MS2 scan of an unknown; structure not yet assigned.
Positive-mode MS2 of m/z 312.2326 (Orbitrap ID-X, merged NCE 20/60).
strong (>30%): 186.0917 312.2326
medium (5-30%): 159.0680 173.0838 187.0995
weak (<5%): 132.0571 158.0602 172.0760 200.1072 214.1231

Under [M+H]+, neutral M equals 312.2326 - 1.0073 = 311.2253 Da.
The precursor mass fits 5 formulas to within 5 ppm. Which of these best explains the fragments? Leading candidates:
C13H31ClFN5 +0.4 ppm, 63%
C21H29NO +1.3 ppm, 100%
C11H27F2N7O +2.6 ppm, 60%
best_formula=C21H29NO ppm_error=+1.3 rdbe=8
Top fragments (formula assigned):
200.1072 C13H14NO+, loss of C8H16
187.0995 C12H13NO+, loss of C9H17
186.0917 C12H12NO+, loss of C9H18
173.0838 C11H11NO+, loss of C10H19
159.0680 C10H9NO+, loss of C11H21
Substructure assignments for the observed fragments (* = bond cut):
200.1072 *CCCc1cc(=O)c2ccccc2n1C
187.0995 *CCc1cc(=O)c2ccccc2n1C
186.0917 *CCc1cc(=O)c2ccccc2n1C
173.0838 *Cc1cc(=O)c2ccccc2n1C
Assigned: (Z)-1-Methyl-2-(undec-6-enyl)quinolin-4(1H)-one / C21H29NO / C(CCCCC=CCCCC)c1cc(=O)c2ccccc2n1C
State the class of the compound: Quinolines and derivatives / Quinolones and derivatives
